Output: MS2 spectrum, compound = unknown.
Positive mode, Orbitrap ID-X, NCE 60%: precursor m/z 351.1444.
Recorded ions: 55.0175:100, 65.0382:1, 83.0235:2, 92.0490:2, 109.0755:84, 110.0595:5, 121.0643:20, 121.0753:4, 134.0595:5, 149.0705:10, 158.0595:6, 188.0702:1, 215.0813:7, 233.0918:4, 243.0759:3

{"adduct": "[M+H]+", "neutral_mass": "350.1379", "precursor_ion": "C19H19N4O3+", "fragments": "215.0813 C12H11N2O2+, 149.0705 C8H9N2O+, 109.0755 C6H9N2+", "formula": "C19H18N4O3", "rdbe": "13", "groups": "amide; methoxy; benzene ring; pyridine; pyrimidine", "smiles": "COc1ccc(-c2cc(=O)n(CC(=O)Nc3cccc(C)n3)cn2)cc1"}
